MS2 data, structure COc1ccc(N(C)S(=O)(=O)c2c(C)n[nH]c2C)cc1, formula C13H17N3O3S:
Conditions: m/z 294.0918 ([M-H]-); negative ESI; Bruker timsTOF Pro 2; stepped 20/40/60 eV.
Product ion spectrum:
94.054 35
110.048 8
158.015 100
294.093 59
